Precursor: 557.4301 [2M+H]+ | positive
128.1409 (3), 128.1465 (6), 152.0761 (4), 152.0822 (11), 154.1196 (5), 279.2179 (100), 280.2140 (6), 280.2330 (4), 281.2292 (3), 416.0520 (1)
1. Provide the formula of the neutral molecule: C15H26N4O
2. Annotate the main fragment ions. 279.2179 C15H27N4O+, 152.0822 C7H10N3O+
3. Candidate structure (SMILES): CCCn1cc(NC(=O)N2CCCCC2C(C)C)cn1
4. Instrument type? Bruker timsTOF Pro 2
5. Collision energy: 40 eV
6. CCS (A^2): 250.5
